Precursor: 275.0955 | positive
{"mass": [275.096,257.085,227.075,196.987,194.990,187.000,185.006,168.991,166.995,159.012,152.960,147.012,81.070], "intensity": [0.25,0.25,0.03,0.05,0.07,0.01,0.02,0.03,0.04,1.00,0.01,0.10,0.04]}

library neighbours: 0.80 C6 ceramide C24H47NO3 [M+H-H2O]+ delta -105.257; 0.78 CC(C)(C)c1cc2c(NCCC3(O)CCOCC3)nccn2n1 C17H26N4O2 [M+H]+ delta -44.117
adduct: [M+H]+
neutral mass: 274.0884
candidate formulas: C11H16FN2O3P (-0.1 ppm), C12H16ClFN2O2 (-0.8 ppm), C10H20F2O2S2 (+3.4 ppm); 16 CHNOPSFCl formulas within 5 ppm
formula: C12H16ClFN2O2
smiles: OC1(CCNc2c(F)cncc2Cl)CCOCC1
instrument: Orbitrap ID-X
collision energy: NCE 30%
